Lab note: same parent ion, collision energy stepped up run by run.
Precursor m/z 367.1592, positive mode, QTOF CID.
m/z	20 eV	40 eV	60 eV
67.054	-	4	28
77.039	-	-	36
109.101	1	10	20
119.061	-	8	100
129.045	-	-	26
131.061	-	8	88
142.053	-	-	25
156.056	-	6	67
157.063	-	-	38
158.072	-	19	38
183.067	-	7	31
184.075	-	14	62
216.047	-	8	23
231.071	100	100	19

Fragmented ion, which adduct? [M+H]+. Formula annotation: C20H22N4OS. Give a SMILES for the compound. CSc1nn(-c2ccccc2)c(NC(=O)CC2CC3CCC2C3)c1C#N. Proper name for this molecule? 2-{bicyclo[2.2.1]heptan-2-yl}-N-[4-cyano-3-(methylsulfanyl)-1-phenyl-1H-pyrazol-5-yl]acetamide.
